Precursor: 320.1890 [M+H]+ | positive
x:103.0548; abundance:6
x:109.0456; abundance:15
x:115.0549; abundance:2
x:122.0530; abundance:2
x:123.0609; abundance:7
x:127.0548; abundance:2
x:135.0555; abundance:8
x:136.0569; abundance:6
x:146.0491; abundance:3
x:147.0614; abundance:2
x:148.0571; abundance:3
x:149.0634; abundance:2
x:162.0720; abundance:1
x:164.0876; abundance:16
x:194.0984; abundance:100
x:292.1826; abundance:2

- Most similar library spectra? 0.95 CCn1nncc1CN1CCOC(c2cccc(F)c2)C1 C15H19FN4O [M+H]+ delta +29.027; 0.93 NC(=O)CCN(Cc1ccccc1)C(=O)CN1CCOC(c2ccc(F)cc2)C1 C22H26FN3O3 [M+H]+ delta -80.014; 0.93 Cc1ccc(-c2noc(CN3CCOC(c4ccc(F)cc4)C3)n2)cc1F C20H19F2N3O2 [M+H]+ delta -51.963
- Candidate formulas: C18H26ClN3 (+0.6 ppm), C14H27FN3O2P (-2.4 ppm), C16H22FN5O (+2.8 ppm); 17 CHNOPSFCl formulas within 10 ppm
- Elemental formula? C16H22FN5O
- Peak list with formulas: 194.0984 C11H13FNO+; 164.0876 C10H11FN+; 136.0569 C8H7FN+; 123.0609 C8H8F+; 109.0456 C7H6F+
- Going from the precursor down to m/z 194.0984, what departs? C5H10N4
- Any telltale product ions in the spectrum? 109.0456 = fluorobenzyl
- Predicted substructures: tertiary amine; benzene ring; morpholine; aryl fluoride
- Resolved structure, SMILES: C1CN(Cc2nnnn2CCCC)CC(c2ccc(F)cc2)O1
- Which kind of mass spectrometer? Bruker timsTOF Pro 2
- Which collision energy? stepped 20/40/60 eV
- Collision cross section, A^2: 182.0
